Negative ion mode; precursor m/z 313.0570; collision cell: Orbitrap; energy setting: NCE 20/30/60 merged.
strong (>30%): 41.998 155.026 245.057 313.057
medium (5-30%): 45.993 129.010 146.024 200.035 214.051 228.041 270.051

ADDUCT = [M-H]-
NEUTRAL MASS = 314.0651
CANDIDATE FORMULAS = C14H18O4S2 (-1.2 ppm), C14H10N4O5 (-2.7 ppm), C8H15ClN4O7 (+4.3 ppm), C8H15ClF4N2O4 (-4.4 ppm); 33 CHNOPSFCl formulas within 5 ppm
FORMULA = C14H10N4O5
FRAGMENTS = 270.051 C13H8N3O4-; 228.041 C11H6N3O3-; 129.010 C7HN2O-; 45.993 NO2-; 41.998 CNO-
NEUTRAL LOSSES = CHNO (isocyanic acid) to 270.051
DIAGNOSTIC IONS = 41.998 = cyanate
RDBE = 12
CLASS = Azolidines / Imidazolidines
GROUPS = imide, nitro, urea, benzene ring, furan
SMILES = O=C1CN(N=Cc2ccc(-c3ccc([N+](=O)[O-])cc3)o2)C(=O)N1
NAME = dantrolene
